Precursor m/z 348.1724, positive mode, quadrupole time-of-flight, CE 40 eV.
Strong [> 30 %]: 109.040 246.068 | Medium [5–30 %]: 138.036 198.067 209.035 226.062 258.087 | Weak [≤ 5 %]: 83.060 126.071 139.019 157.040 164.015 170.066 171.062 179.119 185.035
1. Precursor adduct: [M+H]+
2. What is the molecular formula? C18H22FN3O3
3. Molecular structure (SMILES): O=C(OC)c1cccc(NC(=O)c2cnn(C(CC)CC)c2C)c1F
4. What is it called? methyl 2-fluoro-3-[5-methyl-1-(pentan-3-yl)-1H-pyrazole-4-amido]benzoate
